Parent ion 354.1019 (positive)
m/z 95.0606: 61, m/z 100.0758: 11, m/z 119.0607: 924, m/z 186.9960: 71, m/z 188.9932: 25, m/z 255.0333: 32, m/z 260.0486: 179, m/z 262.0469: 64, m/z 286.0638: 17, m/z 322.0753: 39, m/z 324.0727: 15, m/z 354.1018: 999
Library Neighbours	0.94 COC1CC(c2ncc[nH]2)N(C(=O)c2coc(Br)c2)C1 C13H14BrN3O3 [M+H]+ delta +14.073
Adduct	[M+H]+
Formula	C16H17ClFN3O3
Neutral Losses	CH4O (methanol) to 322.0753
Smiles	COc1cc(Cl)c(F)c(C(=O)N2CC(OC)CC2c2ncc[nH]2)c1
Instrument	Bruker timsTOF Pro 2
Collision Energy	20 eV
Ccs	180.9
